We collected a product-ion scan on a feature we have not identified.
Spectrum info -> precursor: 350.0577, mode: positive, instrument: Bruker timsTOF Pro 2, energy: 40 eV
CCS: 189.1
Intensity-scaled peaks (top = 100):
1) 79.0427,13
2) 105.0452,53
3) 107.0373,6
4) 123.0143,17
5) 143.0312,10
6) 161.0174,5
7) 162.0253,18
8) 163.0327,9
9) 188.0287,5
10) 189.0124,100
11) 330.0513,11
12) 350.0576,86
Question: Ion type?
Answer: [M+H]+
Question: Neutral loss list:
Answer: FH (hydrogen fluoride) to 330.0513
Question: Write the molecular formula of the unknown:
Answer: C16H10F3N3OS
Question: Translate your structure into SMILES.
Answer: O=C(Nc1ccc(C(F)(F)F)cc1)c1csc(-c2ccncc2)n1
